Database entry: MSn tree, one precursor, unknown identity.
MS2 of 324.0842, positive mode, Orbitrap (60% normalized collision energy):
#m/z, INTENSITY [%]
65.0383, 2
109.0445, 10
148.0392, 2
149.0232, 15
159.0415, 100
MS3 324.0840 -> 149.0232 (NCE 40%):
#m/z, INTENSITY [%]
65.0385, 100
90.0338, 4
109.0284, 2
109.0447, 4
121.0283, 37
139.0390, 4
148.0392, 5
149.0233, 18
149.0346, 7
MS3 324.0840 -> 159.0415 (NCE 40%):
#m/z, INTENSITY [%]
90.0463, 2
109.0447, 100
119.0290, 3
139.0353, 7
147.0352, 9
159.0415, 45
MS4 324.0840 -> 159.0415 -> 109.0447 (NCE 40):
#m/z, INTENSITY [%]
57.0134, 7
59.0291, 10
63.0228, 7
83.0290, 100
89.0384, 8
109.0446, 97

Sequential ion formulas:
C16H13F3NO3+ -(C8H8F3N)-> C8H5O3+
C16H13F3NO3+ -(C8H7NO3)-> C8H6F3+ -(CF2)-> C7H6F+
- PRECURSOR_TYPE: [M+H]+
- Determine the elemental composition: C16H12F3NO3
- What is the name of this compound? N-[3-(trifluoromethyl)benzyl]-1,3-benzodioxole-5-carboxamide
- Inferred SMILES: C(=O)(NCc1cccc(C(F)(F)F)c1)c1ccc2c(c1)OCO2
